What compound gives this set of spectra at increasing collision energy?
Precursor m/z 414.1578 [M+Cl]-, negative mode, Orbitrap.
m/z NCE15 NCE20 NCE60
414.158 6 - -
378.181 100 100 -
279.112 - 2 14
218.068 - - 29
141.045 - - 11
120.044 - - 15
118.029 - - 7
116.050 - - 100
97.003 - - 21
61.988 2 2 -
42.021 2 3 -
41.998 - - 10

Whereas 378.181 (C22H24N3O3-) is the most intense fragment under gentle conditions, 116.050 (C8H6N-) prevails under harsh ones.
FRAGMENTS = 378.181 C22H24N3O3-; 141.045 C9H5N2-; 120.044 C7H6NO-; 116.050 C8H6N-; 41.998 CNO-
FORMULA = C22H25N3O3
NAME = EiM08-08769
SMILES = COc1ccc(CNC(=O)C(NC(=O)c2cc3ccccc3[nH]2)C(C)C)cc1
